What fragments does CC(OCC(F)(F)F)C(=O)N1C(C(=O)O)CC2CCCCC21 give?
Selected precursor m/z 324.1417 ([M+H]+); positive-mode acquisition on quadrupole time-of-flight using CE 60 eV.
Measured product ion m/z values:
{"mz": [77.0393,79.0547,81.0702,83.0107,91.0545,95.0857,105.0704,107.0860,124.1129,127.0373], "RelativeIntensity": [13,52,72,46,17,6,4,20,100,97]}
CCS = 165.9
